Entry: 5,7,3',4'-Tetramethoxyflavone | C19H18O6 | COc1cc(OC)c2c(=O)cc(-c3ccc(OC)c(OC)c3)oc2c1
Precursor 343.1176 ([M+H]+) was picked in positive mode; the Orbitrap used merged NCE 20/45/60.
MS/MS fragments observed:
167.0342 249
255.0657 36
270.0894 83 (C16H14O4+)
282.0896 46 (C17H14O4+)
283.0609 68 (C16H11O5+)
284.0687 69 (C16H12O5+)
285.0765 77 (C16H13O5+)
299.0921 180 (C17H15O5+)
312.0636 101 (C17H12O6+)
327.0868 306 (C18H15O6+)
328.0950 36 (C18H16O6+)
343.1178 999 (C19H19O6+)
